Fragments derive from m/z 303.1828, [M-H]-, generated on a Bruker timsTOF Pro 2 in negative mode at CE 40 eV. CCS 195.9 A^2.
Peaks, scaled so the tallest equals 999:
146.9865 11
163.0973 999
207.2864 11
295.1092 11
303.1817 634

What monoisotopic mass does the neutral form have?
304.1899
m/z 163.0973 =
C8H11N4-
Going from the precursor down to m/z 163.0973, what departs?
C8H12O2
Predicted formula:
C16H24N4O2
rdbe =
7
Compound:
2-(oxan-4-yl)-N-[4-(pyrrolidin-1-yl)pyrimidin-5-yl]propanamide
Predicted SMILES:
CC(C(=O)Nc1cncnc1N1CCCC1)C1CCOCC1
